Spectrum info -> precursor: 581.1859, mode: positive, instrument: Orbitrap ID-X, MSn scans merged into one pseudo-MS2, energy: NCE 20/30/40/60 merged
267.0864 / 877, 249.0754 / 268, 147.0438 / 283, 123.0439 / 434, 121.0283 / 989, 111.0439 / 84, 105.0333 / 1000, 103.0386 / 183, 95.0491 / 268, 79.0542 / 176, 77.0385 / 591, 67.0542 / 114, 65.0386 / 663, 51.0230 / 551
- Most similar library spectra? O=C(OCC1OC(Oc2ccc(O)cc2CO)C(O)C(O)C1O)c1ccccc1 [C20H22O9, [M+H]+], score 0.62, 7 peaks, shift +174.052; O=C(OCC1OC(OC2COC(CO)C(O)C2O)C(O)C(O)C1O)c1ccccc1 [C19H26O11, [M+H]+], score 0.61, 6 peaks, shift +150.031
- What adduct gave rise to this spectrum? [M+H]+
- Which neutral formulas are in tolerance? C27H32O14 (-1.0 ppm), C20H32ClF3N4O10 (+4.7 ppm), C22H29ClF4N8O2S (+4.7 ppm); 379 CHNOPSFCl formulas within 5 ppm
- Determine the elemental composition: C27H32O14
- Give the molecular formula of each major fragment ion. 267.0864 C13H15O6+; 147.0438 C9H7O2+; 123.0439 C7H7O2+; 121.0283 C7H5O2+; 105.0333 C7H5O+; 77.0385 C6H5+; 65.0386 C5H5+; 51.0230 C4H3+
- Can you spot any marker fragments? 105.0333 = benzoyl, 77.0385 = phenyl
- Annotated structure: O=C(OCC1OC(Oc2ccc(O)cc2COC(=O)C2(O)C(O)CCC(O)C2O)C(O)C(O)C1O)c1ccccc1
